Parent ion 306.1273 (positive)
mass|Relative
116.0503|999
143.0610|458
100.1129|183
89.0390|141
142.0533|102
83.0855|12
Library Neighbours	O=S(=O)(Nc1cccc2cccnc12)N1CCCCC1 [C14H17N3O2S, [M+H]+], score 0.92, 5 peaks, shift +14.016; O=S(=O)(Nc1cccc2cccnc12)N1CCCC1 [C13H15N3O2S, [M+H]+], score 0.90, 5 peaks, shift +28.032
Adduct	[M+H]+
Candidate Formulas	C15H19N3O2S (+0.7 ppm), C23H15N (-1.4 ppm), C7H18ClF2N7O2 (+7.1 ppm); 39 CHNOPSFCl formulas within 10 ppm
Formula	C15H19N3O2S
Precursor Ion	C15H20N3O2S+
Smiles	O=S(=O)(Nc1cccc2cccnc12)N1CCCCCC1
Instrument	Bruker timsTOF Pro 2
Collision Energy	60 eV
Ccs	166.8
